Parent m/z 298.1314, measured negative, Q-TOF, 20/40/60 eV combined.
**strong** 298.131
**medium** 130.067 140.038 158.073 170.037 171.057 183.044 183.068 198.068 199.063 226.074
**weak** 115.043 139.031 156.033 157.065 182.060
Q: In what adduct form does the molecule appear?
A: [M-H]-
Q: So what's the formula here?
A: C15H17N5O2
Q: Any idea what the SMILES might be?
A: COC(C)(C)c1noc(-c2ccc(-c3nnc(C)[nH]3)cc2)n1
